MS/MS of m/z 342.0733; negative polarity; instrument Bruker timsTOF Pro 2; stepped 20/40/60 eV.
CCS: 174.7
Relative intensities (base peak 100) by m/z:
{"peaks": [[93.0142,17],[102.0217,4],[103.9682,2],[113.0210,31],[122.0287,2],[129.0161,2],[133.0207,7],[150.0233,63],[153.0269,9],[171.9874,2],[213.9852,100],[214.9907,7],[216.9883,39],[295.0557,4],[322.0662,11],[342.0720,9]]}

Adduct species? [M-H]-
From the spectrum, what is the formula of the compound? C14H15F2N3O3S
Sum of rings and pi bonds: 8
What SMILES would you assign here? O=S(=O)(Nc1nnc(CC2CCCC2)o1)c1c(F)cccc1F
